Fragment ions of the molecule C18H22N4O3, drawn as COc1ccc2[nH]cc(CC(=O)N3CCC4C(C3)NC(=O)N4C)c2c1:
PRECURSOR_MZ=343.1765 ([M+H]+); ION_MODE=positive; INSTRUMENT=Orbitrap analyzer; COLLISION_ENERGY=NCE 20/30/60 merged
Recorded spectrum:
strong (>30%): 160.076 156.113
medium (5-30%): 188.070 343.176 145.052 82.065
weak (<5%): 125.071 117.057
